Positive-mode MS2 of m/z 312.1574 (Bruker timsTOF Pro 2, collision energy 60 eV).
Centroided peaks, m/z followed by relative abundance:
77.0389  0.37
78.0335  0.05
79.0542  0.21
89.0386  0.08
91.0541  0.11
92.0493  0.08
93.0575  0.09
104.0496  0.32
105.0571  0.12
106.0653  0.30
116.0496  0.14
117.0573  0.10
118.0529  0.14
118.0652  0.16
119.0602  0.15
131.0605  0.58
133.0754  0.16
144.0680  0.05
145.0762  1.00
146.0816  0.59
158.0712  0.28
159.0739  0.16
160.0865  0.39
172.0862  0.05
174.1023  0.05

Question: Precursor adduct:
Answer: [M+H]+
Question: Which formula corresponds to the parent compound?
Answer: C15H17N7O
Question: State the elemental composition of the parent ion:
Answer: C15H18N7O+
Question: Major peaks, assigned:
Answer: 160.0865 C9H10N3+; 104.0496 C7H6N+; 77.0389 C6H5+
Question: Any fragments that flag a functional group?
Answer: 77.0389 = phenyl
Question: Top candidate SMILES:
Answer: Cc1ccc(NCc2noc(C3CC3)n2)cc1-n1nnnc1C
